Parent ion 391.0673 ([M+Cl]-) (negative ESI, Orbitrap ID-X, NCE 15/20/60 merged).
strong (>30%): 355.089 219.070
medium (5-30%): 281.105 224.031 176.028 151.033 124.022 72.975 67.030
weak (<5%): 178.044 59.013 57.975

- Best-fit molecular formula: C14H20N4O3S2
- Annotation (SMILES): Cc1sc2nc(SCC(=O)NCCOCCO)nc(N)c2c1C
